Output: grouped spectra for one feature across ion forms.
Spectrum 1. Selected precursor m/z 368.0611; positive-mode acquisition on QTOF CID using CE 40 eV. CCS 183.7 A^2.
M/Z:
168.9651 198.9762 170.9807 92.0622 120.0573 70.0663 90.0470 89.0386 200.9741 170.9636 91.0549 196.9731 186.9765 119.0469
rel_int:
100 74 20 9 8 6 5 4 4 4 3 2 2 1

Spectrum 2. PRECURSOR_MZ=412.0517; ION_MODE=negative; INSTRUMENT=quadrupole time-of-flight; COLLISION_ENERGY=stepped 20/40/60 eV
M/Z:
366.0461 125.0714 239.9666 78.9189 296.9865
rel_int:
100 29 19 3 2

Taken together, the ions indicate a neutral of 367.0538 from 368.0611 as [M+H]+; 367.0535 from 412.0517 as [M+HCOO]-.
Neutral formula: C15H18BrN3O3. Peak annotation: from the [M+HCOO]- precursor, 366.0461 C15H17BrN3O3-, 239.9666 C9H7BrNO2-, 125.0714 C6H9N2O-, 78.9189 Br-. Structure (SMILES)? COc1ccc(Br)cc1CNC(=O)N1CC(=O)N(C2CC2)C1.
